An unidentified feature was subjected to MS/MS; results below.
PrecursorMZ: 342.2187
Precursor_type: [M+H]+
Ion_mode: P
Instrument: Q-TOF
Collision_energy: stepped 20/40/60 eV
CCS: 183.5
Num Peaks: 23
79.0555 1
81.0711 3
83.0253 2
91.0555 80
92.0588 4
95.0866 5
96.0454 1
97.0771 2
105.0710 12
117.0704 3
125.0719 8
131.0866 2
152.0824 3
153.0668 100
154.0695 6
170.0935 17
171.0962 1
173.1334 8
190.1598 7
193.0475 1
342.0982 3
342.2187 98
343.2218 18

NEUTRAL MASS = 341.2103
PRECURSOR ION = C20H28N3O2+
DIAGNOSTIC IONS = 91.0555 = benzyl/tropylium
FORMULA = C20H27N3O2
RDBE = 9
GROUPS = amide; benzene ring
NAME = N-(2-benzylcyclohexyl)-4-(3-methyl-1,2,4-oxadiazol-5-yl)butanamide
SMILES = Cc1noc(CCCC(=O)NC2CCCCC2Cc2ccccc2)n1
